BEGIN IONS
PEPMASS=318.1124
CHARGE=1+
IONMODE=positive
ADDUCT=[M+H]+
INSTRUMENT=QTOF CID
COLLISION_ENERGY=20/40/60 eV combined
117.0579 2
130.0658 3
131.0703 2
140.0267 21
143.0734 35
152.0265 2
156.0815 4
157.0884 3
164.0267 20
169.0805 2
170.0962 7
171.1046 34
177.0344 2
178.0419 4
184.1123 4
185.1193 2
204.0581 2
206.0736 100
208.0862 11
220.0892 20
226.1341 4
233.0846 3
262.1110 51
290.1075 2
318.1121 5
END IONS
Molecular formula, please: C15H16ClN5O
Substructures: amide; benzene ring; aryl chloride
Q: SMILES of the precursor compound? O=C(Cn1cnnn1)N1CC2(CCCC2)c2cccc(Cl)c21
